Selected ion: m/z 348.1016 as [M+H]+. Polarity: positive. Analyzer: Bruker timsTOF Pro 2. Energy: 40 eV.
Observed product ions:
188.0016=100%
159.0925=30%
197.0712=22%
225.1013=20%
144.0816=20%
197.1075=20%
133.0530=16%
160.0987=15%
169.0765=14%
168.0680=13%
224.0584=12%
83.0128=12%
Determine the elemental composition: C16H17N3O4S
IHD? 10
Functional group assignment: amide, sulfonamide, benzene ring, indole, furan
Structural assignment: CCn1ccc2ccc(NC(=O)c3coc(S(=O)(=O)NC)c3)cc21
Give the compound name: N-(1-ethyl-1H-indol-6-yl)-5-(methylsulfamoyl)furan-3-carboxamide
